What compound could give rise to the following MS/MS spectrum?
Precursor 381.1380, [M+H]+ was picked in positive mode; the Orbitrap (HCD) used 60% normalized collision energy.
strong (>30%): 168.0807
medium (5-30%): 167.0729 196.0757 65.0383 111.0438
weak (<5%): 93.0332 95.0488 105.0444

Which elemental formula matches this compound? C20H20N4O2S. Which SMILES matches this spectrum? c1ccccc1N(C(=O)Oc1nsnc1N1CCCCC1)c1ccccc1.
